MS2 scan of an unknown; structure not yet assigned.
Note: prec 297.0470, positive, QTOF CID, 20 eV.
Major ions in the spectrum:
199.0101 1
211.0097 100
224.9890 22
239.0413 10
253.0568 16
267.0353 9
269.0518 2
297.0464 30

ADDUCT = [M+H]+
FORMULA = C13H13ClN2O2S
SMILES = Clc1ccc(C)c2nc(NC(=O)C3(C)COC3)sc12
NAME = N-(7-chloro-4-methyl-1,3-benzothiazol-2-yl)-3-methyloxetane-3-carboxamide
